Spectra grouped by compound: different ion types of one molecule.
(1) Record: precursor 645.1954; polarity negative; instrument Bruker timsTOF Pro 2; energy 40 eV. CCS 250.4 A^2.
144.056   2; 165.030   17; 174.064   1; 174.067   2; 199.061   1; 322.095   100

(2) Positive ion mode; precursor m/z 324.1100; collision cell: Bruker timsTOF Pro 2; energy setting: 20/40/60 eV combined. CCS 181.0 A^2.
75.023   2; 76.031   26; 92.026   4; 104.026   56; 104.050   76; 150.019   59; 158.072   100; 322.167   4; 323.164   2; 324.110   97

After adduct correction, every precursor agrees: 323.1013 from 645.1954 as [2M-H]-, 323.1027 from 324.1100 as [M+H]+.
Formula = C16H13N5O3
Fragments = from the [2M-H]- precursor, 322.095 C16H12N5O3-; 165.030 C7H5N2O3-
Smiles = O=C(NCc1nc(-c2ccccc2)n[nH]1)c1cccc([N+](=O)[O-])c1
Name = 3-nitro-N-[(3-phenyl-1H-1,2,4-triazol-5-yl)methyl]benzamide
